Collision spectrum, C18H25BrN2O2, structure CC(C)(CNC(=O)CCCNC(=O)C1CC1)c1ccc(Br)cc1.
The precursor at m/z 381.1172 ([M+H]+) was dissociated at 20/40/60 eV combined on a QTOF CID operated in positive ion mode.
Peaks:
mz	rel. int.	Annotation
69.034	68	C4H5O+
85.076	31	C4H9N2+
86.060	84	C4H8NO+
154.087	94	C8H12NO2+
168.965	42
295.081	41	C14H20BrN2+
296.067	37	C14H19BrNO+
381.118	100	C18H26BrN2O2+
